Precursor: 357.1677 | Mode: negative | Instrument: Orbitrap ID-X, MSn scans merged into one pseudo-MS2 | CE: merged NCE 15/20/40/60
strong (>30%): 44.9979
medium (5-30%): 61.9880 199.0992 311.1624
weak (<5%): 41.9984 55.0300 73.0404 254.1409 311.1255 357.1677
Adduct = [M+HCOO]-
Neutral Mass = 312.1699
Precursor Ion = C17H21N6O3-
Fragments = 311.1624 C16H19N6O-, 199.0992 C11H11N4-, 41.9984 CNO-
Diagnostic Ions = 41.9984 = cyanate
Formula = C16H20N6O
Rdbe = 10
Groups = urea, pyridine, pyrimidine
Smiles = CNC(=O)NC1CN(c2nc(-c3ccncc3)nc(C)c2C)C1
